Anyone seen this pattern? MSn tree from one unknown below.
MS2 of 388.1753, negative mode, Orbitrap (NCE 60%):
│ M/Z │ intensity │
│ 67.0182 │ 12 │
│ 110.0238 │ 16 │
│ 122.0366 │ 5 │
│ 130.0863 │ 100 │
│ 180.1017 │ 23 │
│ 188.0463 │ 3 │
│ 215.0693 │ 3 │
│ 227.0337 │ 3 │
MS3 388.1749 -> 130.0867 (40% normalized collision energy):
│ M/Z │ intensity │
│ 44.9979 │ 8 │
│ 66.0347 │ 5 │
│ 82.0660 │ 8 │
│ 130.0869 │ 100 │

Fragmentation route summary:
C21H26NO6- -(C15H14O4)-> C6H12NO2-
Precursor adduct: [M-H]-
What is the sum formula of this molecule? C21H27NO6
Can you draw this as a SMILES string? COc1ccc2c(C)c(CCC(=O)NC(CC(C)C)C(=O)O)c(=O)oc2c1C
Can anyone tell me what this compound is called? EiM07-28543
